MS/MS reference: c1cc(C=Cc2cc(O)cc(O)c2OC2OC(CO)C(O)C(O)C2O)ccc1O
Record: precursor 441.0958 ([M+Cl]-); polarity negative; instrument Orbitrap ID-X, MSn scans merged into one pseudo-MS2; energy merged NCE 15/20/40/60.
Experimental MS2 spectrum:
# 30-100%
243.0660 [C14H11O4-]
# 5-30%
405.1188 [C20H21O9-]
# 0-5%
137.0241 [C7H5O3-]; 173.0606
